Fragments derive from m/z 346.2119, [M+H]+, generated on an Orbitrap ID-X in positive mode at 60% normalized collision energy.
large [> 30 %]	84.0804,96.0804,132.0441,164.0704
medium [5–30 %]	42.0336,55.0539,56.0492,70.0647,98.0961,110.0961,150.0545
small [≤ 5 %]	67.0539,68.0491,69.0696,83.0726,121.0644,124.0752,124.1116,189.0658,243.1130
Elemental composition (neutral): C19H27N3O3
Write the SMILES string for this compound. O=C(CN1CCC(N2CCCC2)CC1)Nc1ccccc1C(=O)OC
Chemical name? methyl 2-({[4-(1-pyrrolidinyl)-1-piperidinyl]acetyl}amino)benzoate
